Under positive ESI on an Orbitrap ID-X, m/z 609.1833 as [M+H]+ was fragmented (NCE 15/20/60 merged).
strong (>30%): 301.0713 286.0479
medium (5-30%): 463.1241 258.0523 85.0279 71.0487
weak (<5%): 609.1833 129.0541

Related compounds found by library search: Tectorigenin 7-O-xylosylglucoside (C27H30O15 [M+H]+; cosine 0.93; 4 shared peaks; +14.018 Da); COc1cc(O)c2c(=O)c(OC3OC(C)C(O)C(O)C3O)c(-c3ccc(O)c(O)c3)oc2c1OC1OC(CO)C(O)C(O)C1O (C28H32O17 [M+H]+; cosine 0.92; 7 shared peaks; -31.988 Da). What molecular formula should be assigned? C28H32O15. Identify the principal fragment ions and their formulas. 463.1241 C22H23O11+; 301.0713 C16H13O6+; 286.0479 C15H10O6+. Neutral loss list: C6H10O4 (an anhydro-deoxyhexose) to 463.1241. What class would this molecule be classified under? Flavonoid glycosides. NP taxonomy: Shikimates and Phenylpropanoids / Flavonoids / Flavones. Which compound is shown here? diosmin. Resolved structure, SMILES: COc1ccc(-c2cc(=O)c3c(O)cc(OC4OC(COC5OC(C)C(O)C(O)C5O)C(O)C(O)C4O)cc3o2)cc1O. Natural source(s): Citrus reticulata, Citrus deliciosa, Pratia nummularia, Mentha x piperita and others.
